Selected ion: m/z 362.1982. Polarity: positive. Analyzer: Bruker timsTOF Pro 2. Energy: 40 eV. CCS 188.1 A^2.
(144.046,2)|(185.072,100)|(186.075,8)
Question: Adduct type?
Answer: [M+H]+
Question: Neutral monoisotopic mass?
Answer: 361.1903
Question: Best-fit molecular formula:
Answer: C21H23N5O
Question: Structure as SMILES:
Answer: Cn1cc(C(=O)N2CCN(Cc3ccccn3)CC2)c(-c2ccccc2)n1
